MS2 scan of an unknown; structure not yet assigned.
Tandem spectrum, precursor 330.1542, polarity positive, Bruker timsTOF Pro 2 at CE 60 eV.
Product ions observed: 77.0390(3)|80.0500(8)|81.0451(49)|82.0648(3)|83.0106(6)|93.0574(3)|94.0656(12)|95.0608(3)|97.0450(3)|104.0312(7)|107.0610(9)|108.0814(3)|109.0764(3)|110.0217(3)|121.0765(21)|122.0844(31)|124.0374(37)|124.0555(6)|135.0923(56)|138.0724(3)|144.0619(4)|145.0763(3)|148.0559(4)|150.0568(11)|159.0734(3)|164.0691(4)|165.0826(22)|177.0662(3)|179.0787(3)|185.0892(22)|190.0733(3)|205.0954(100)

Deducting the [M+H]+ adduct from the precursor gives 330.1542 - 1.0073 = 329.1469 Da.
Taking C14H18F3N5O from the 40 candidates at 10 ppm (+1.8 ppm error, RDBE 7).
Interpreting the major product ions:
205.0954 C9H12F3N2+, loss of C5H7N3O
165.0826 C9H10FN2+, loss of C5H9F2N3O
121.0765 C7H9N2+, loss of C7H10F3N3O
94.0656 C6H8N+, loss of C8H11F3N4O
81.0451 C4H5N2+, loss of C10H14F3N3O
Note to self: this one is C(F)(F)(F)Cn1nc(C)c(C(C)C(=O)NCc2ncc[nH]2)c1C, C14H18F3N5O.
